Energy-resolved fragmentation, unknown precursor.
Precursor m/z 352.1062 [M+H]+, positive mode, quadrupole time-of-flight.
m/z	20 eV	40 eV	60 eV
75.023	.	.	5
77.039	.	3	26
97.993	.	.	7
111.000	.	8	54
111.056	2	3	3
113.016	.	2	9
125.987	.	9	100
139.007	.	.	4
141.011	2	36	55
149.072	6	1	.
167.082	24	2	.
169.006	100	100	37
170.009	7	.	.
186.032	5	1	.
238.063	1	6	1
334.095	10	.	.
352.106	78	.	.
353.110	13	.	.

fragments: 169.006 C8H6ClO2+, 167.082 C8H11N2O2+, 141.011 C7H6ClO+, 111.000 C6H4Cl+, 77.039 C6H5+
formula: C16H18ClN3O4
smiles: C1(NC(=O)c2cc(Cl)cc(OC)c2)COCC1Oc1cnn(C)c1
